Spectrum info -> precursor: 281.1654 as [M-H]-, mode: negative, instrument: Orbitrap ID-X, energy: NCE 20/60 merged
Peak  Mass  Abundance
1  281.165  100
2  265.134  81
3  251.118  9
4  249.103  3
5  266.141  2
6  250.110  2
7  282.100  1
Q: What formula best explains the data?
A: C18H22N2O
Q: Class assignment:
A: Benzene and substituted derivatives / Phenylpropanes
Q: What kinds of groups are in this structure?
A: phenol, nitrile, benzene ring
Q: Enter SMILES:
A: CC(C)(C)c1cc(C=C(C#N)C#N)cc(C(C)(C)C)c1O
Q: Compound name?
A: Malonoben
